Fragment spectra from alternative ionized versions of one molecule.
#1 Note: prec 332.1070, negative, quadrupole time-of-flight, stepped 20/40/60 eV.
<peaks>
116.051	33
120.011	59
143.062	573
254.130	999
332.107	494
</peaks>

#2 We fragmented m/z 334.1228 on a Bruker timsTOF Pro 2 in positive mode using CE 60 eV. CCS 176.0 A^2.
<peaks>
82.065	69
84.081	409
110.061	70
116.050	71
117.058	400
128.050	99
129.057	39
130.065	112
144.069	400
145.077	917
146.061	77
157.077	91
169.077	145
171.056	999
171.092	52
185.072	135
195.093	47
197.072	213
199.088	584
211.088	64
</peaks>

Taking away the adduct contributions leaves 333.1143 from 332.1070 as [M-H]-, 333.1155 from 334.1228 as [M+H]+.
Candidate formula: C16H19N3O3S. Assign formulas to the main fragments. from the [M+H]+ precursor, 199.088 C12H11N2O+, 171.056 C10H7N2O+, 145.077 C9H9N2+, 144.069 C9H8N2+, 84.081 C5H10N+. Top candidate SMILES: c1ccc2cc(NC(=O)C3CCCN(S(C)(=O)=O)C3)cnc2c1.
